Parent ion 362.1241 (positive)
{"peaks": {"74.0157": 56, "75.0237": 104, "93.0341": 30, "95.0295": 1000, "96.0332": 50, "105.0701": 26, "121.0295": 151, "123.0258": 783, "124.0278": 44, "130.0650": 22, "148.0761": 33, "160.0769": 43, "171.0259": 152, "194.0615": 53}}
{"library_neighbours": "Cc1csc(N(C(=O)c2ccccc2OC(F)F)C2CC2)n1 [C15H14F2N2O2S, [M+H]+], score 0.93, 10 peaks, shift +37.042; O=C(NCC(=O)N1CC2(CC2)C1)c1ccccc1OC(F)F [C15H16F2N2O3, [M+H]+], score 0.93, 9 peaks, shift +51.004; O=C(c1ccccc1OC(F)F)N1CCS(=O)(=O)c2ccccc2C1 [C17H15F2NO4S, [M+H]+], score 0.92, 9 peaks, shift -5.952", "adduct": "[M+H]+", "neutral_mass": "361.1159", "formula": "C16H21F2NO4S", "smiles": "CCC1(CC)CN(C(=O)c2ccccc2OC(F)F)CCS1(=O)=O", "name": "4-[2-(difluoromethoxy)benzoyl]-2,2-diethyl-1lambda6-thiomorpholine-1,1-dione", "instrument": "Bruker timsTOF Pro 2", "collision_energy": "60 eV", "ccs": "174.6"}
